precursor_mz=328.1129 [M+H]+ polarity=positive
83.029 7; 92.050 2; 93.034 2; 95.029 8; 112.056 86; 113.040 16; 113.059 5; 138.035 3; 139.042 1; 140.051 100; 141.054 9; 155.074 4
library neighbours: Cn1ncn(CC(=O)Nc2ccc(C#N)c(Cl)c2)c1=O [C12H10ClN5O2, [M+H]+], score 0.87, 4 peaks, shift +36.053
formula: C14H18FN3O3S
precursor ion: C14H19FN3O3S+
fragments: 140.051 C7H7FNO+, 113.040 C6H6FO+, 112.056 C6H7FN+
smiles: COc1cc(F)ccc1N(C)S(=O)(=O)c1cn(C(C)C)cn1
instrument: Bruker timsTOF Pro 2
collision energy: 60 eV
ccs: 172.9
